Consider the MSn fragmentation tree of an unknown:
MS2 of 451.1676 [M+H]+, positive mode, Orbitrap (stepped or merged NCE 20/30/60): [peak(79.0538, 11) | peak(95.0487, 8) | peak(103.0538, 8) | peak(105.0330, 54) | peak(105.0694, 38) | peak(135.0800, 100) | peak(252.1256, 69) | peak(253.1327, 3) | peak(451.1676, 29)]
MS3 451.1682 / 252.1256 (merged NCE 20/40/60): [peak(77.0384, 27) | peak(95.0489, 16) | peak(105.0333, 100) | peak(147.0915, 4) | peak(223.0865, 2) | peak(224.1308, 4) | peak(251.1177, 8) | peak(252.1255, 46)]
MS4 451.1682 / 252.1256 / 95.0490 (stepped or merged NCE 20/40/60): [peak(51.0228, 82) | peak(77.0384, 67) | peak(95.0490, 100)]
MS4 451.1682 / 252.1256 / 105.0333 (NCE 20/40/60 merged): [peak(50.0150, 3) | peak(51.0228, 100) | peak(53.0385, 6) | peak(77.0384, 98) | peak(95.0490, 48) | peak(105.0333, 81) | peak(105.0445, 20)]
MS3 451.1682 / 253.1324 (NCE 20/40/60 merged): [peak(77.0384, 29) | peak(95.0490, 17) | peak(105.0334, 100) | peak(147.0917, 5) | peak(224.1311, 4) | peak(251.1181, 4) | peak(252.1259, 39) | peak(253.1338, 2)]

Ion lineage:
C25H27N2O4S+, minus C9H10O3S gives C16H17N2O+
Identify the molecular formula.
C25H26N2O4S
What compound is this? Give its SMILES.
c1cc(CCS(=O)(=O)Nc2ccc3c(c2)N(C(=O)c2ccccc2)CCC3)ccc1OC
